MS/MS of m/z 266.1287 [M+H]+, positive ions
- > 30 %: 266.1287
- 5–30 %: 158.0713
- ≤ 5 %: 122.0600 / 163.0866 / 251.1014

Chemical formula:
C16H15N3O
Precursor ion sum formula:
C16H16N3O+
Functional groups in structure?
methoxy, aniline nitrogen, benzene ring, pyrazole
Inferred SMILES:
c1(-n2ccc(Nc3ccc(OC)cc3)n2)ccccc1
Instrument:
Orbitrap ID-X
Energy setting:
20% (normalized)
